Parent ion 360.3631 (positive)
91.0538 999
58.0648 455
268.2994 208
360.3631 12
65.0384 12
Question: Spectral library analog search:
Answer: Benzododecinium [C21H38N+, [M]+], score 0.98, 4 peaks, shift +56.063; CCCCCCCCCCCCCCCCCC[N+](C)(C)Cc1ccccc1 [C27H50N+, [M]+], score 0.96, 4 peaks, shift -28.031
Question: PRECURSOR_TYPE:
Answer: [M]+
Question: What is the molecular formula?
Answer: C25H46N+
Question: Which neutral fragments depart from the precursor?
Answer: C7H8 (toluene) to 268.2994
Question: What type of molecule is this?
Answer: Phenylmethylamines
Question: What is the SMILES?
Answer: CCCCCCCCCCCCCCCC[N+](C)(C)Cc1ccccc1
Question: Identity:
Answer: Cetalkonium
Question: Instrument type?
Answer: Orbitrap ID-X
Question: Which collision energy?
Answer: NCE 45%
